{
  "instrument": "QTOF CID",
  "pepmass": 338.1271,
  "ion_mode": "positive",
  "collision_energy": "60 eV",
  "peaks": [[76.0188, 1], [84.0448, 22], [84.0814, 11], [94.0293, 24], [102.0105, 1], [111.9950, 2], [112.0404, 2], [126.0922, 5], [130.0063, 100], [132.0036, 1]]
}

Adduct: [M+H]+
Neutral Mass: 337.1193
Precursor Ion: C16H21ClN3O3+
Fragments: 130.0063 C5H5ClNO+, 94.0293 C5H4NO+, 84.0448 C4H6NO+
Diagnostic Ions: 84.0814 = tetrahydropyridinium (piperidine type)
Formula: C16H20ClN3O3
Rdbe: 8
Groups: amide, lactam, pyridine, piperidine, aryl chloride
Smiles: O=C1CCC(CC(=O)N2CCC(Oc3cncc(Cl)c3)CC2)N1
